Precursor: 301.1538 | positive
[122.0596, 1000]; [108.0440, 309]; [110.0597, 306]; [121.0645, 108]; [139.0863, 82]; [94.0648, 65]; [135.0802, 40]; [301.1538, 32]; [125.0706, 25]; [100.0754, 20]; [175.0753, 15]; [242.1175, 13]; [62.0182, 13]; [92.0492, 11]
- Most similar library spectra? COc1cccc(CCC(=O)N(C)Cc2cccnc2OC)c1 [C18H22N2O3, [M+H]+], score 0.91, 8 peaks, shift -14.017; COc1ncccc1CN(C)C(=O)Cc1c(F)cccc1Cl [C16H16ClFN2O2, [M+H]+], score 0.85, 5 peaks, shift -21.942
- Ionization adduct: [M+H]+
- Candidate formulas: C11H21N6O2P (+0.5 ppm), C10H17FN8O2 (+2.2 ppm), C17H20N2O3 (-2.9 ppm), C8H22FN6O3P (-3.3 ppm); 15 CHNOPSFCl formulas within 5 ppm
- What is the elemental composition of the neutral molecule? C17H20N2O3
- Calculated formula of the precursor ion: C17H21N2O3+
- Note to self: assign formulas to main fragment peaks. 122.0596 C7H8NO+; 110.0597 C6H8NO+; 108.0440 C6H6NO+
- Characteristic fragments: 121.0645 = methoxybenzyl
- Structural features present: amide, methoxy, benzene ring, pyridine
- Inferred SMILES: COc1ccc(CCC(=O)NCc2cccnc2OC)cc1
- Instrument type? Orbitrap ID-X
- CE: NCE 30%
